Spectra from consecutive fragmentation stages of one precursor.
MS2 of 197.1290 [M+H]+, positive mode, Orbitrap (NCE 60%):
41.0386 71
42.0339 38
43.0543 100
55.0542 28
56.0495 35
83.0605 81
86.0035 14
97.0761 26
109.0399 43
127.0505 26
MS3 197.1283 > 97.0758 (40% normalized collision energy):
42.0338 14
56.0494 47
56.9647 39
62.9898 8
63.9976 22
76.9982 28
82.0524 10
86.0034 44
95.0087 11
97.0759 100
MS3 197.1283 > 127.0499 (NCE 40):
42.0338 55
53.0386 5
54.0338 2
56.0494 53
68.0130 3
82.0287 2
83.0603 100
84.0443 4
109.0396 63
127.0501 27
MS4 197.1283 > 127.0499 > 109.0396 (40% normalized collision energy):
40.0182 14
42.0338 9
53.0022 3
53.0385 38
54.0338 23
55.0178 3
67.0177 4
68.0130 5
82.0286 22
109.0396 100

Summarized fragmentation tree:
C10H17N2O2+ -(C5H8O2)-> C5H9N2+
C10H17N2O2+ -(C5H10)-> C5H7N2O2+ -(H2O)-> C5H5N2O+
FORMULA	C10H16N2O2
SMILES	Cc1c(C(=O)O)cnn1C(C)C(C)C
